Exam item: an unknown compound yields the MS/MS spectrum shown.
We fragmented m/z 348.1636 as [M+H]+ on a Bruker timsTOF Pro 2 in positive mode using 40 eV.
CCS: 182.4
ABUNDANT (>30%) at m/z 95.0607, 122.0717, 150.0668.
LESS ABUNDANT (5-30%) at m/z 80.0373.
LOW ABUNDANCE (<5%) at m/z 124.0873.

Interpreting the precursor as [M+H]+ gives M = 348.1636 - 1.0073, i.e. 347.1563 Da.
50 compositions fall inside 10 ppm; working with C17H19F2N5O (+1.6 ppm; RDBE 10).
Can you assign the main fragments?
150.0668 C7H8N3O+, loss of C10H12F2N2
122.0717 C6H8N3+, loss of C11H12F2N2O
95.0607 C5H7N2+, loss of C12H13F2N3O
80.0373 C4H4N2+, loss of C13H16F2N3O
Portions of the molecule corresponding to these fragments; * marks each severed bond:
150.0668 *C(=O)c1cnc(N(C)C)cn1
122.0717 *c1cnc(N(C)C)cn1
80.0373 *c1cnc(*)cn1
So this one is 5-[4-(2,3-difluorophenyl)piperazine-1-carbonyl]-N,N-dimethylpyrazin-2-amine, C17H19F2N5O, with SMILES CN(C)c1cnc(C(=O)N2CCN(c3cccc(F)c3F)CC2)cn1.
